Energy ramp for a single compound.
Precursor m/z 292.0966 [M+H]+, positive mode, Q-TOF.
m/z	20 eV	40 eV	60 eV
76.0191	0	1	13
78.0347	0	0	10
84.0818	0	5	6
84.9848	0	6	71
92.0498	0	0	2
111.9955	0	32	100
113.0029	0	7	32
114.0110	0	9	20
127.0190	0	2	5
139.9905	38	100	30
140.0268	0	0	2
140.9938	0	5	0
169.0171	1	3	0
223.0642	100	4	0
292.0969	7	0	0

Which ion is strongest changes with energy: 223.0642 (C11H12ClN2O+) at the low end, 111.9955 (C5H3ClN+) at the high end.
Q: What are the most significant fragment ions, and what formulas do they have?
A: 223.0642 C11H12ClN2O+; 139.9905 C6H3ClNO+; 114.0110 C5H5ClN+; 111.9955 C5H3ClN+; 78.0347 C5H4N+; 76.0191 C5H2N+
Q: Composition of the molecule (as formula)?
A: C13H14ClN5O
Q: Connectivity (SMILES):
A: O=C(c1ccncc1Cl)N1CCCC(n2ccnn2)C1
